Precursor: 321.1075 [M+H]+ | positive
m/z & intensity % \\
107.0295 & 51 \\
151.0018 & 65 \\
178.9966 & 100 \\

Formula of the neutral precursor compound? C16H17FN2O2S
Annotate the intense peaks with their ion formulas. 178.9966 C9H4FOS+, 151.0018 C8H4FS+
If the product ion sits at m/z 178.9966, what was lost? C7H14N2O
Proposed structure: CCCC1C(=O)NCCN1C(=O)c1cc2cc(F)ccc2s1
Instrument: Bruker timsTOF Pro 2
Which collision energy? 60 eV
CCS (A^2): 173.9
